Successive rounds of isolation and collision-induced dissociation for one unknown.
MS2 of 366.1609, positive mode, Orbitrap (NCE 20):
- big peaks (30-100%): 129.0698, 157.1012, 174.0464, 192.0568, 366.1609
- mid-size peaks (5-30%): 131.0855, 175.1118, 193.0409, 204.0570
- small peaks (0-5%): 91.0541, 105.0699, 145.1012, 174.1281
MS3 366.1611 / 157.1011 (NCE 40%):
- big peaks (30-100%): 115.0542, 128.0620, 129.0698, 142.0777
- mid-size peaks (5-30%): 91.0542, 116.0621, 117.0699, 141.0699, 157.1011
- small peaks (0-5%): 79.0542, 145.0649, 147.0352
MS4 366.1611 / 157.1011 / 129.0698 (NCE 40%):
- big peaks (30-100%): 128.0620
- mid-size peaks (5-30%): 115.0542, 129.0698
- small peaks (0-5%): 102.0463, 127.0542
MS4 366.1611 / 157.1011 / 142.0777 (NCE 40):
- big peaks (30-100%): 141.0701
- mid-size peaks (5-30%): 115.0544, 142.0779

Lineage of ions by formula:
C21H21FN3O2+, minus C9H8FN3O2 gives C12H13+, minus C2H4 gives C10H9+
C21H21FN3O2+, minus C9H8FN3O2 gives C12H13+, minus CH3 gives C11H10+
- which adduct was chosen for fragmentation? [M+H]+
- what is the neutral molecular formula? C21H20FN3O2
- Structure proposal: O=C(NCC1(c2ccccc2)CCOCC1)c1cc(F)cc2nccnc12
